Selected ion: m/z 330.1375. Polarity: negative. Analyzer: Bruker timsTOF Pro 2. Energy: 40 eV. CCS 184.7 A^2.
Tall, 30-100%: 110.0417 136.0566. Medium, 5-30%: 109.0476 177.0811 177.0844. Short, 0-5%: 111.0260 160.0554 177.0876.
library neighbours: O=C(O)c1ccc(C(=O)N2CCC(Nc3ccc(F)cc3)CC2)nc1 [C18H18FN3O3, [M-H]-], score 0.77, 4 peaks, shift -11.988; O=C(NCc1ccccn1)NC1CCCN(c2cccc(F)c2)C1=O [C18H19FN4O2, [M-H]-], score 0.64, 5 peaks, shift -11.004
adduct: [M-H]-
candidate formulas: C17H22N3O2P (-0.6 ppm), C16H18FN5O2 (+1.0 ppm), C9H23F2N7S2 (+7.0 ppm); 43 CHNOPSFCl formulas within 10 ppm
formula: C16H18FN5O2
smiles: CC(=O)NCc1cn(C2CCCN(c3cccc(F)c3)C2=O)nn1
